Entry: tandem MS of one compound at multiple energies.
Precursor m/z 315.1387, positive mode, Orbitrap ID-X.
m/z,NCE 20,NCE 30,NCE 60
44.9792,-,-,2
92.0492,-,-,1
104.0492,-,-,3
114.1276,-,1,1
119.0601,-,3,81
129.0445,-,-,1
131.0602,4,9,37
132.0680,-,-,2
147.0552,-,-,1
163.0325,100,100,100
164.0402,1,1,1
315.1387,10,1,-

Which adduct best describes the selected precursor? [M+H]+
Exercise: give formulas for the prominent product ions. 163.0325 C8H7N2S+, 131.0602 C8H7N2+, 119.0601 C7H7N2+
Which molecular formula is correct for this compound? C15H18N6S
Structural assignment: C1CCCCC1n1nnnc1SCc1nc2ccccc2[nH]1
Name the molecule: 2-[(1-cyclohexyltetrazol-5-yl)sulfanylmethyl]-1H-benzimidazole
